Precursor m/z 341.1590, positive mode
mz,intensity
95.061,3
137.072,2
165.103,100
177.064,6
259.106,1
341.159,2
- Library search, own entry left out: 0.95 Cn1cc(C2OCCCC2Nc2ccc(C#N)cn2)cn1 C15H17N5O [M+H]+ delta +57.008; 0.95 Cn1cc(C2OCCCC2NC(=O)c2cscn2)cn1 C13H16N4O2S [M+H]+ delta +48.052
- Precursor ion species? [M+H]+
- From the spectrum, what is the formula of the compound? C16H19F3N4O
- Note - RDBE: 8
- In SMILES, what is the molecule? c1ccnc(CNC2CCCOC2c2cnn(C)c2)c1C(F)(F)F
- Instrument: Bruker timsTOF Pro 2
- Collision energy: 20 eV
- Collision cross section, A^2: 175.3
